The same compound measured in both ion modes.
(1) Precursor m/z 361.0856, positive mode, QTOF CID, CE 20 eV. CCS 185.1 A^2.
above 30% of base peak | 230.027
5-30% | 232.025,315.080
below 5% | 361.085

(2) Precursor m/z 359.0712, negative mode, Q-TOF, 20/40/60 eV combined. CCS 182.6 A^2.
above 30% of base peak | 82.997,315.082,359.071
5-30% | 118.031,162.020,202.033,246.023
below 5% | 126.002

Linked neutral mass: 360.0783 from 361.0856 as [M+H]+, 360.0785 from 359.0712 as [M-H]-
FORMULA	C17H16N2O5S
FRAGMENTS	from the [M+H]+ precursor, 315.080 C16H15N2O3S+; 232.025 C11H6NO5+; 230.027 C12H8NO2S+
SMILES	O=C(Nc1cccc(C(=O)N2CCOCC2C(=O)O)c1)c1cccs1
